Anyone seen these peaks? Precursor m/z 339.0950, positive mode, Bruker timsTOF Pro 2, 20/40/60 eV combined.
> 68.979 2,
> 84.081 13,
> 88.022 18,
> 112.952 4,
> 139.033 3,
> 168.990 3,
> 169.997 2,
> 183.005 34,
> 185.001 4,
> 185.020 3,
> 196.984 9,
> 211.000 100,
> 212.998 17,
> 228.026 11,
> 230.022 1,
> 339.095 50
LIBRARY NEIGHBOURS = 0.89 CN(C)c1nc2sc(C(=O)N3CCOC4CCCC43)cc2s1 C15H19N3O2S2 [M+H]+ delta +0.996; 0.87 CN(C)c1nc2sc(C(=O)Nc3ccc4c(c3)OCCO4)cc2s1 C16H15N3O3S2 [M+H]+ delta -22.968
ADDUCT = [M+H]+
NEUTRAL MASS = 338.0871
CANDIDATE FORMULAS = C12H12F2N8S (+1.0 ppm), C8H15ClF4N6O2 (-1.2 ppm), C14H18N4O2S2 (+1.8 ppm), C10H19Cl2F3N4O (-3.2 ppm); 101 CHNOPSFCl formulas within 10 ppm
FORMULA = C14H18N4O2S2
FRAGMENTS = 228.026 C8H10N3OS2+; 211.000 C8H7N2OS2+; 196.984 C7H5N2OS2+; 185.020 C7H9N2S2+; 183.005 C7H7N2S2+; 84.081 C5H10N+
SMILES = CN(C)c1nc2sc(C(=O)NC3CCCCNC3=O)cc2s1
NAME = 2-(dimethylamino)-N-(2-oxoazepan-3-yl)thieno[2,3-d][1,3]thiazole-5-carboxamide
